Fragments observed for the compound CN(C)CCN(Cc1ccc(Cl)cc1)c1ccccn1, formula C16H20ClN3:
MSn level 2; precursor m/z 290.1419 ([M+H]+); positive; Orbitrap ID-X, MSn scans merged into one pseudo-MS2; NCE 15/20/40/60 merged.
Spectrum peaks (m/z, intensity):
| m/z | rel. int. |
|---|---|
| 51.0229 | 3 |
| 63.0228 | 4 |
| 78.0337 | 7 |
| 89.0384 | 9 |
| 90.0463 | 4 |
| 98.9995 | 5 |
| 119.0602 | 33 |
| 120.0680 | 22 |
| 125.0150 | 80 |
| 245.0837 | 100 |
| 290.1419 | 10 |
